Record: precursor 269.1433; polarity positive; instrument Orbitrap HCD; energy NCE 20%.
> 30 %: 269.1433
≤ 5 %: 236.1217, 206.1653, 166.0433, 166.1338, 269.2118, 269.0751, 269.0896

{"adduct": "[M+H]+", "candidate_formulas": "C12H26ClO2P (+0.5 ppm), C12H20N4OS (+0.9 ppm), C10H22FN2O3P (+3.0 ppm), C7H15F3N8 (-4.3 ppm); 8 CHNOPSFCl formulas within 5 ppm", "formula": "C12H20N4OS", "smiles": "CC(C)CCNc1ncnc2c1S(=N)(=O)CCC2"}
